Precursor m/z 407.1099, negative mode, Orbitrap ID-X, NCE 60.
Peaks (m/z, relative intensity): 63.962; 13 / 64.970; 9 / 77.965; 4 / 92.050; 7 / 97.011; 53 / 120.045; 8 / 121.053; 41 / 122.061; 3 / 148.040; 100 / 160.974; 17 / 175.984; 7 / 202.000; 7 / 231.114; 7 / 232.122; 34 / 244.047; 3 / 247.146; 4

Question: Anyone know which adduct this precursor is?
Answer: [M-H]-
Question: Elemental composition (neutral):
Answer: C19H24N2O4S2
Question: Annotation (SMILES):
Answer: COc1ccc(NC(=O)C2CCCN(S(=O)(=O)c3ccc(C)s3)C2)cc1C
